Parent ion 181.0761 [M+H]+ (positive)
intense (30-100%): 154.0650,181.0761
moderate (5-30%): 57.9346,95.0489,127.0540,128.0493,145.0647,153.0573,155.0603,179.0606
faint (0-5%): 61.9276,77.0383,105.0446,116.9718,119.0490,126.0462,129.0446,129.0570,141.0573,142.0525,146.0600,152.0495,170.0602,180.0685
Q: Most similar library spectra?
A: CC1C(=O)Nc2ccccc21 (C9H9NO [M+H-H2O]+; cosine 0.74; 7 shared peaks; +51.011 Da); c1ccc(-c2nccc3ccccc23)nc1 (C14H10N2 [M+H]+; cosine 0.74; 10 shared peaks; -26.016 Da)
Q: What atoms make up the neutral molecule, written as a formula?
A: C12H8N2
Q: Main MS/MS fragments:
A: 180.0685 C12H8N2+
Q: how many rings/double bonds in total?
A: 10
Q: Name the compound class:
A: Organoheterocyclic compounds / Phenanthrolines
Q: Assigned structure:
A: c1cnc2c(c1)ccc1cccnc12
Q: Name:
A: 1,10-phenanthroline
Q: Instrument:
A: Orbitrap ID-X
Q: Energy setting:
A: NCE 75
